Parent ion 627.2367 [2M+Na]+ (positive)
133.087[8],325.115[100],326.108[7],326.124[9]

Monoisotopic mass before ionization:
302.1242
What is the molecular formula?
C14H17F3N2O2
MS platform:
Bruker timsTOF Pro 2
Collision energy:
40 eV
Collision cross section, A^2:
242.3
